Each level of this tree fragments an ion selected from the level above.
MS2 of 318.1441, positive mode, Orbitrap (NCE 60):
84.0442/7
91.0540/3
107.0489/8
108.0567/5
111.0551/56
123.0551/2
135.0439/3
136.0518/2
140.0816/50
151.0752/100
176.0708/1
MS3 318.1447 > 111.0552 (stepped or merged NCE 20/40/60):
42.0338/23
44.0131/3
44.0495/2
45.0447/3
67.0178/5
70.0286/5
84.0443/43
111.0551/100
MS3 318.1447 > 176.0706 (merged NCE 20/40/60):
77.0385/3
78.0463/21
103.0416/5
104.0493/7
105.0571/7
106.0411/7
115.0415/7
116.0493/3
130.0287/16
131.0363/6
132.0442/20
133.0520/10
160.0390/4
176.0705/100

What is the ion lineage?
C16H20N3O4+ -(C11H13NO3)-> C5H7N2O+
C16H20N3O4+ -(C6H10N2O2)-> C10H10NO2+
Precursor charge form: [M+H]+. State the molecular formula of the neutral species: C16H19N3O4. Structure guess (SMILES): COc1ccc(CC(=O)NCc2nc(=O)cc(C)[nH]2)cc1OC.
